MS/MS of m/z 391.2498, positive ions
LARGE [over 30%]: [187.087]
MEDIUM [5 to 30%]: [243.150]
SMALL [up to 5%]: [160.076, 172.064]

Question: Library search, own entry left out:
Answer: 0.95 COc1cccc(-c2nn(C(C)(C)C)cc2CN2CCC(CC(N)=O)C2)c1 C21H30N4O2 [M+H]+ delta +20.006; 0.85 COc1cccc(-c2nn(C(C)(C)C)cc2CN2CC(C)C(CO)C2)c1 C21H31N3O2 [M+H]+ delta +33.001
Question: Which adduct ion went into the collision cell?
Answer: [M+H]+
Question: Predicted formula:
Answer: C24H30N4O
Question: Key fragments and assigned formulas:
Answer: 243.150 C15H19N2O+, 187.087 C11H11N2O+
Question: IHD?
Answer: 12
Question: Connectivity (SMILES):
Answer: COc1cccc(-c2nn(C(C)(C)C)cc2CN2CCCC2c2ccncc2)c1
Question: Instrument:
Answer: Bruker timsTOF Pro 2
Question: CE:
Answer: 40 eV
Question: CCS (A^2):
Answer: 194.1
